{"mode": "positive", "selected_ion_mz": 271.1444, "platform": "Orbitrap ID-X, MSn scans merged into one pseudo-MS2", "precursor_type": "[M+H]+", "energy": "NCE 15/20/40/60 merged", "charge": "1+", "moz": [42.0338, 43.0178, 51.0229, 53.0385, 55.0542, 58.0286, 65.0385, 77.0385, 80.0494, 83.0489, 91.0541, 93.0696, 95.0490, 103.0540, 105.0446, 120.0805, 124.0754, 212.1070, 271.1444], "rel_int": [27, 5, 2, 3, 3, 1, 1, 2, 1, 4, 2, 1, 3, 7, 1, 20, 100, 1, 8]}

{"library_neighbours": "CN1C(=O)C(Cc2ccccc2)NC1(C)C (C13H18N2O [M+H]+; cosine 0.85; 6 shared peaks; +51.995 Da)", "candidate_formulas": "C8H20ClFN6O (0.0 ppm), C16H18N2O2 (+1.1 ppm), C11H21F3N2S (-2.3 ppm); 10 CHNOPSFCl formulas within 5 ppm", "formula": "C16H18N2O2", "smiles": "Cc1ccc(C2NC(Cc3ccccc3)C(=O)N2C)o1"}
